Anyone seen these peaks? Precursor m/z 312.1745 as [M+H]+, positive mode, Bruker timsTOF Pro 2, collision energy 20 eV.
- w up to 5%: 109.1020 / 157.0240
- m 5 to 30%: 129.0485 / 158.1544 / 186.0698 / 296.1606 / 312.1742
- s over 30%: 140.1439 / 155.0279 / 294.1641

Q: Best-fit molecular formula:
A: C15H25N3O2S
Q: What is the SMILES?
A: CN(CC1(O)CCCCCC1)C(=O)NCCc1nccs1
